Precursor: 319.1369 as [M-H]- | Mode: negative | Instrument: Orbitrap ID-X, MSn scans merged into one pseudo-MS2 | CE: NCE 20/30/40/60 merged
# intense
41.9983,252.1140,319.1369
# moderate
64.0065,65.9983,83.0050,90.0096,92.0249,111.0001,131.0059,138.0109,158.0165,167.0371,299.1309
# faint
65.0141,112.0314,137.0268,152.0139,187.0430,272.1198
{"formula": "C16H18F2N4O", "fragments": "299.1309 C16H16FN4O-, 252.1140 C15H14N3O-, 138.0109 C5HFN3O-, 64.0065 C3N2-, 41.9983 CNO-", "diagnostic_ions": "41.9983 = cyanate", "smiles": "Cc1ccccc1CC1CN(C(=O)Nc2cnn(C(F)F)c2)C1"}
